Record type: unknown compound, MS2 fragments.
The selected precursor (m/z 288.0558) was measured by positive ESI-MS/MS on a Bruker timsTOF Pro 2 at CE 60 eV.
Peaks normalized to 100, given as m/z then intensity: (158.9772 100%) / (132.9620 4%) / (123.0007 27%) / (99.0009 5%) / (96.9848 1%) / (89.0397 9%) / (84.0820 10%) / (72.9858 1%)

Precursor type [M+H]+; M(neutral) = 288.0558 - 1.0073 = 287.0485 Da.
Of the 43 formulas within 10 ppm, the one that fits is C13H15Cl2NO2 (+1.9 ppm, RDBE 6).
How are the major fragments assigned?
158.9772 C7H5Cl2+, loss of C6H11NO2
123.0007 C7H4Cl+, loss of C6H12ClNO2
89.0397 C7H5+, loss of C6H11Cl2NO2
84.0820 C5H10N+, loss of C8H6Cl2O2; tetrahydropyridinium (piperidine type)
The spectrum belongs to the C13H15Cl2NO2 compound O=C(Cc1ccc(Cl)cc1Cl)N1CCCC(O)C1.
